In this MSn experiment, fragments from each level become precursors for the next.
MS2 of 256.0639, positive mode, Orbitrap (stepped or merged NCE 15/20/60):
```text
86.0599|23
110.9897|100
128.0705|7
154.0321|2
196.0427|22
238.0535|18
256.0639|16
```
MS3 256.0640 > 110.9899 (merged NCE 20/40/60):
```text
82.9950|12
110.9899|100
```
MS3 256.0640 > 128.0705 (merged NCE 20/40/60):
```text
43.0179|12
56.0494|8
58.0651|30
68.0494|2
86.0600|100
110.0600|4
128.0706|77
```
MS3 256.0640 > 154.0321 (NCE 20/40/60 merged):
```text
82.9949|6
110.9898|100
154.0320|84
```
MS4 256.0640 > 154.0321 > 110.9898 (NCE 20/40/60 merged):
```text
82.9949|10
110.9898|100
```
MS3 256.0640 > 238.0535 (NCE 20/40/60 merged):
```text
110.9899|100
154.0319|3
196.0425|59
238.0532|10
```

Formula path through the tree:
C11H14NO4S+ -(C6H11NO3)-> C5H3OS+
C11H14NO4S+ -(C5H4O2S)-> C6H10NO2+
C11H14NO4S+ -(C4H6O3)-> C7H8NOS+ -(C2H5N)-> C5H3OS+
C11H14NO4S+ -(H2O)-> C11H12NO3S+
Adduct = [M+H]+
Formula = C11H13NO4S
Smiles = O=C(O)CC1COCCN1C(=O)c1cccs1
